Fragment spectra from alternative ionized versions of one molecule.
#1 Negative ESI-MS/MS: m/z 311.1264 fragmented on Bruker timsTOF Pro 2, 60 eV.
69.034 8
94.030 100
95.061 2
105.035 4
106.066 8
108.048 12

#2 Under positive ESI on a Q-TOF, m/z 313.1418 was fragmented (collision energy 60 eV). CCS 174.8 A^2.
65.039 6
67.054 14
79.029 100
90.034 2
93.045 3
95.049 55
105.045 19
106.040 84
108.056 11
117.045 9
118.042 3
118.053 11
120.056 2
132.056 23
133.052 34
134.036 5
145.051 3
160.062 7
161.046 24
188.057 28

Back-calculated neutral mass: 312.1337 from 311.1264 as [M-H]-; 312.1345 from 313.1418 as [M+H]+.
Formula: C15H16N6O2
Fragments: from the [M-H]- precursor, 106.066 C7H8N-; 105.035 C7H5O-; 69.034 C4H5O-
Smiles: CC(c1ccco1)N(C)C(=O)Nc1cnn(-c2ncccn2)c1
